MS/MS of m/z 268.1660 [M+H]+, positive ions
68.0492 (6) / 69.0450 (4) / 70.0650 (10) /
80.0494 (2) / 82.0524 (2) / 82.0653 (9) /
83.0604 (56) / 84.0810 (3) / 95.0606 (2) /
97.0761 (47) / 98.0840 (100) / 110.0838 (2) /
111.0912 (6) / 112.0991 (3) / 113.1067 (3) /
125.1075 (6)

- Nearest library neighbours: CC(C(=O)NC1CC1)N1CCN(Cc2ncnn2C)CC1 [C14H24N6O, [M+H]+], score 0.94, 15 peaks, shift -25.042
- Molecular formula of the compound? C13H21N3O3
- Formula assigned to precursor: C13H22N3O3+
- Give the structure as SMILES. COC(=O)C(C)N1CCN(Cc2cc(C)on2)CC1
- MS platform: Bruker timsTOF Pro 2
- Which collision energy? 60 eV
- Collision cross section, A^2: 160.2
